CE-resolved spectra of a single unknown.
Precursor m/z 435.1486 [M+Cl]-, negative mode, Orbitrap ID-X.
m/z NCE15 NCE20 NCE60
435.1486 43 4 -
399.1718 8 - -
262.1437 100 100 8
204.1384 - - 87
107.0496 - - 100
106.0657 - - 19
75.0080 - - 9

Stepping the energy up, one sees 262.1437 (C15H20NO3-) lose its lead to 107.0496 (C7H7O-).
FRAGMENTS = 262.1437 C15H20NO3-; 204.1384 C13H18NO-; 107.0496 C7H7O-; 106.0657 C7H8N-
FORMULA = C22H25FN2O4
SMILES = Cc1cccc(OCC(=O)NC2CCCC(OC(=O)Nc3ccc(F)cc3)C2)c1
